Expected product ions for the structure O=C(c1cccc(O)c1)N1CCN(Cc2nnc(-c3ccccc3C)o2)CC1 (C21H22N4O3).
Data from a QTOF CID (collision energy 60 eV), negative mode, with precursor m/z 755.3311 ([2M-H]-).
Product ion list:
144.045 -> I=39 C9H6NO-
162.057 -> I=30 C9H8NO2-
217.099 -> I=91 C12H13N2O2-
233.093 -> I=92
242.094 -> I=330 C13H12N3O2-
350.151 -> I=152 C20H20N3O3-
377.163 -> I=999 C21H21N4O3-
CCS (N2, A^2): 267.4
